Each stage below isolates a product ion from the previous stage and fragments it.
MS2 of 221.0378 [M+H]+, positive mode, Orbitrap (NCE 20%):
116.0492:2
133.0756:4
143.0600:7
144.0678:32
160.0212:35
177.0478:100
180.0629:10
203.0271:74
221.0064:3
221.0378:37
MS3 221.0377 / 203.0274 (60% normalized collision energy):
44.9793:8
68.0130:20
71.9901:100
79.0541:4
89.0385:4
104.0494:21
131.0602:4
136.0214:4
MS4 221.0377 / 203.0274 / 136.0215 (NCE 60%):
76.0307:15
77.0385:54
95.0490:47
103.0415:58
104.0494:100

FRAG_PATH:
C10H9N2O2S+, minus H2O gives C10H7N2OS+
Top-ranked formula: C10H8N2O2S. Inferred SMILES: Nc1c(-c2ccccc2)nsc1C(=O)O.
